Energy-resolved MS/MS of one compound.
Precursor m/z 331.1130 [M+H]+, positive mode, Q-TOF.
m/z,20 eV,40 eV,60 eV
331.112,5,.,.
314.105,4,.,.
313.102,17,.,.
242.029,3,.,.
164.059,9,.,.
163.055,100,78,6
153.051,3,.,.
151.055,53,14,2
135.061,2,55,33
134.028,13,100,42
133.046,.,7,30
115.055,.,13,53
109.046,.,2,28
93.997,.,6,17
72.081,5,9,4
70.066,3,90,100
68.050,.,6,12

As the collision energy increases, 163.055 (C10H8FO+) gives way to 70.066 (C4H8N+) as the dominant ion.
Question: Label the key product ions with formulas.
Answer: 313.102 C14H18FN2O3S+, 163.055 C10H8FO+, 151.055 C9H8FO+, 135.061 C9H8F+, 134.028 C4H8NO2S+, 133.046 C9H6F+, 109.046 C7H6F+, 93.997 CH4NO2S+
Question: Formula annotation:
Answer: C14H19FN2O4S
Question: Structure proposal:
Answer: O=C(O)C(CNS(=O)(=O)N1CCCC1)Cc1cccc(F)c1
